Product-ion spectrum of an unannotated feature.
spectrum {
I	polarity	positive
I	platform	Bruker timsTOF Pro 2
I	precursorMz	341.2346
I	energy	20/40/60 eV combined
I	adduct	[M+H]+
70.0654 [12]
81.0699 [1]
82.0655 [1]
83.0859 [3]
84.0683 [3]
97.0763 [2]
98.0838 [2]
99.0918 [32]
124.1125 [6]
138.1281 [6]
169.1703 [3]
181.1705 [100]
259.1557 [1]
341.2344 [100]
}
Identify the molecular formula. C20H28N4O. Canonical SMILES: c1cc(NC(=O)CCN2CCN(C3CCCCC3)CC2)ccc1C#N. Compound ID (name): N-(4-cyanophenyl)-3-(4-cyclohexylpiperazin-1-yl)propanamide.
